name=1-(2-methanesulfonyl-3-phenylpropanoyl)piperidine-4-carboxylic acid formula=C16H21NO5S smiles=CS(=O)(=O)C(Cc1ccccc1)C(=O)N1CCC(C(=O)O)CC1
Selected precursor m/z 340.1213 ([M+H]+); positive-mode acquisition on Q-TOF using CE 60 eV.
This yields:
strong (>30%): 132.0572 131.0495 128.0714 103.0547 91.0542 84.0812
medium (5-30%): 124.0773 104.0613
